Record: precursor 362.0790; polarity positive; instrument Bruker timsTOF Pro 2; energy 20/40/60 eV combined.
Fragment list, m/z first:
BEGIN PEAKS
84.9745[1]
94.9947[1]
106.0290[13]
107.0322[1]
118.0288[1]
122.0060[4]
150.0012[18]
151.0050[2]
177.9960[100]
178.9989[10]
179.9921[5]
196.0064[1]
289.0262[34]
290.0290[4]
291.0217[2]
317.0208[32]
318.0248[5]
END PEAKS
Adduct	[M+H]+
Neutral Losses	C2H7N (dimethylamine or ethylamine) to 317.0208
Formula	C14H14F3N3O3S
Smiles	CN(C)C(=O)CN(CC(F)(F)F)C(=O)c1csc(-c2ccoc2)n1
